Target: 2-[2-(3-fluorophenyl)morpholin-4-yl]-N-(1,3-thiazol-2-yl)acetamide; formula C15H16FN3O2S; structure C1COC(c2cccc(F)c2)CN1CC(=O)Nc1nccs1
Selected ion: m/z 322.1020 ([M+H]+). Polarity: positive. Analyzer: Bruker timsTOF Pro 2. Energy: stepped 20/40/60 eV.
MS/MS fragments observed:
mz 101.0173 abund 3 C3H5N2S+
mz 103.0549 abund 7
mz 109.0453 abund 15 C7H6F+
mz 123.0610 abund 5 C8H8F+
mz 127.0544 abund 2 C10H7+
mz 135.0546 abund 8
mz 136.0565 abund 8 C8H7FN+
mz 146.0538 abund 2 C10H7F+
mz 147.0612 abund 3 C10H8F+
mz 148.0559 abund 5 C9H7FN+
mz 149.0636 abund 4
mz 164.0878 abund 24 C10H11FN+
mz 194.0982 abund 100 C11H13FNO+
mz 222.0929 abund 15 C12H13FNO2+
mz 322.1025 abund 34 C15H17FN3O2S+
